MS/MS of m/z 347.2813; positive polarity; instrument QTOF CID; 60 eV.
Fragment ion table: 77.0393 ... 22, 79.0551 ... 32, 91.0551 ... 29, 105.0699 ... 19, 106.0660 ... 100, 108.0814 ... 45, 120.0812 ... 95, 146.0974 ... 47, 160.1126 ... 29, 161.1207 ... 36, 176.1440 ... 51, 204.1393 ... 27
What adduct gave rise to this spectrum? [M+H]+. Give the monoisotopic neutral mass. 346.2733. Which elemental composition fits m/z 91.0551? C7H7+. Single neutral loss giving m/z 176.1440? C8H17N3O. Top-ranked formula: C20H34N4O. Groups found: amide, tertiary amine, aniline nitrogen, benzene ring, piperazine. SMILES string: Cc1c(NCC(C)(C)C)cccc1C(=O)NCC1CN(C)CCN1C.
